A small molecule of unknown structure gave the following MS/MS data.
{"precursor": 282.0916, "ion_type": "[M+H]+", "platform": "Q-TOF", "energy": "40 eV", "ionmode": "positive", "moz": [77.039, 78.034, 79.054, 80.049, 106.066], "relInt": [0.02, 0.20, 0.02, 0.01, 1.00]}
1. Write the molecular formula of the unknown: C12H15N3O3S
2. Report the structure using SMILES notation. Cc1noc(C)c1S(=O)(=O)NC(C)c1ccccn1
3. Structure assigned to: 3,5-dimethyl-N-[1-(pyridin-2-yl)ethyl]-1,2-oxazole-4-sulfonamide
